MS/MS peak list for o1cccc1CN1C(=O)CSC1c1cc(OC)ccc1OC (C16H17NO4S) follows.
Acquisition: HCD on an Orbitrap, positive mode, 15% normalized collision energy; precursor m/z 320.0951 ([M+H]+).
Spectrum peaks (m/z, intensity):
m/z 81.033 / 631; 151.075 / 1000; 166.086 / 28; 178.086 / 80; 209.027 / 30; 252.069 / 74; 320.094 / 30.
